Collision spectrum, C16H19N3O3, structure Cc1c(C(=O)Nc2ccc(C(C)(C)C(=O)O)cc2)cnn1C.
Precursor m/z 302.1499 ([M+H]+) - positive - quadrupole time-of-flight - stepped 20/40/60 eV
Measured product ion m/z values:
ms2 <- data.frame(masses = c(97.0766, 123.0559, 216.1134, 256.1449, 302.1506),
  heights = c(6, 100, 2, 17, 45),
  assignment = c("C5H9N2+", "C6H7N2O+", "C12H14N3O+", "C15H18N3O+", "C16H20N3O3+"))
Ion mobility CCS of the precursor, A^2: 179.0
